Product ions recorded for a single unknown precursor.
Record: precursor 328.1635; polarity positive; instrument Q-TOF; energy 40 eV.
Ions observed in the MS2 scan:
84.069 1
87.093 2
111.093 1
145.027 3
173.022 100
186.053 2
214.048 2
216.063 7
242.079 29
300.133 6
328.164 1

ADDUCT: [M+H]+
NEUTRAL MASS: 327.1558
NEUTRAL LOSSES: C2H4 (ethylene) to 300.133
FORMULA: C16H20F3N3O
SMILES: C1CN(C2CCN(C(=O)c3cccc(C(F)F)c3F)C2)CCN1
